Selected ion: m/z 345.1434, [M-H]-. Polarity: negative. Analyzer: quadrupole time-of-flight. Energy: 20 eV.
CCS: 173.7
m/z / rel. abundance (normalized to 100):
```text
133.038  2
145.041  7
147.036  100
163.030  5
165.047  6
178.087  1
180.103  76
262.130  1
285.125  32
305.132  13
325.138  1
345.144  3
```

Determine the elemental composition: C16H21F3N2O3. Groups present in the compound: amide; pyridine; trifluoromethyl. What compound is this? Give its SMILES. N(Cc1ccncc1OCC(F)(F)F)C(=O)C1CCCOC1CC.
